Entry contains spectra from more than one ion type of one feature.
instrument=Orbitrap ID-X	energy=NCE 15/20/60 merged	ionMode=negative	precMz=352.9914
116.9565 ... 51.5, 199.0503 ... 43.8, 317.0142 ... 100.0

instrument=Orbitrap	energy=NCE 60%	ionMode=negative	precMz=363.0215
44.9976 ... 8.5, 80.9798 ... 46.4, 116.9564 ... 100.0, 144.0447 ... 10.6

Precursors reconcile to 318.0220 from 352.9914 as [M+Cl]-; 318.0233 from 363.0215 as [M+HCOO]-.
Question: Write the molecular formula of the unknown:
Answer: C15H11ClN2O2S
Question: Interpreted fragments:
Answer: from the [M+Cl]- precursor, 317.0142 C15H10ClN2O2S-; 199.0503 C11H7N2O2-; 116.9565 C4H2ClS-
Question: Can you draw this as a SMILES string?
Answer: O=C(NCc1ccnc(-c2ccco2)c1)c1ccc(Cl)s1
